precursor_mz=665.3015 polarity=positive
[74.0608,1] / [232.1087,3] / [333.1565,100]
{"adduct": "[2M+H]+", "formula": "C16H20N4O4", "groups": "amide; methoxy; primary amine; benzene ring", "name": "2-amino-N-{4-[(5-cyclopropyl-1,2,4-oxadiazol-3-yl)methoxy]phenyl}-3-methoxypropanamide", "smiles": "COCC(N)C(=O)Nc1ccc(OCc2noc(C3CC3)n2)cc1", "instrument": "Bruker timsTOF Pro 2", "collision_energy": "20 eV", "ccs": "264.5"}
